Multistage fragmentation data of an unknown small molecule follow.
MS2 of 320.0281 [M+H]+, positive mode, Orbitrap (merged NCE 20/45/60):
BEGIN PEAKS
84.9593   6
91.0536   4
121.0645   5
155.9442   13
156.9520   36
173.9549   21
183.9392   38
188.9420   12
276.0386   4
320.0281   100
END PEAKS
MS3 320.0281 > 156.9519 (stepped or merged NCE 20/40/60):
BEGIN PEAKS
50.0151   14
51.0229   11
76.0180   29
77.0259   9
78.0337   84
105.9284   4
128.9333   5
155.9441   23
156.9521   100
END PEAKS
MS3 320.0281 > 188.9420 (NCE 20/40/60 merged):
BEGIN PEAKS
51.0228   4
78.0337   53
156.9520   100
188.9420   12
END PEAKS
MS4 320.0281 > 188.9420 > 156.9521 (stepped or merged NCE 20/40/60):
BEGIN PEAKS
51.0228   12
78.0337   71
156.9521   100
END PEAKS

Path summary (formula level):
C15H15BrNO2+ -(C10H11O2)-> C5H4BrN+
{"formula": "C15H14BrNO2", "smiles": "CCc1ccc(C)c(OC(=O)c2cncc(Br)c2)c1"}
